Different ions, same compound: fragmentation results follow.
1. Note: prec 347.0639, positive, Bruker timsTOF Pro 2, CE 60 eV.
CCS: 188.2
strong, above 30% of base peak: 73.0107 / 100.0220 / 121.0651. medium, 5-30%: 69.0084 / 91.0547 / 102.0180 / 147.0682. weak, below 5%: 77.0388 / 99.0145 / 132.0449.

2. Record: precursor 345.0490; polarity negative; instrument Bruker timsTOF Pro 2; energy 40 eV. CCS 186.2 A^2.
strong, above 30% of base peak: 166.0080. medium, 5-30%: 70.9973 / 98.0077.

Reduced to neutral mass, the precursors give 346.0566 from 347.0639 as [M+H]+, 346.0563 from 345.0490 as [M-H]-.
formula: C15H14N4O2S2
fragments: from the [M-H]- precursor, 98.0077 C4H4NS-
smiles: COc1cccc(Cc2nnc(NC(=O)c3scnc3C)s2)c1
name: N-{5-[(3-methoxyphenyl)methyl]-1,3,4-thiadiazol-2-yl}-4-methyl-1,3-thiazole-5-carboxamide
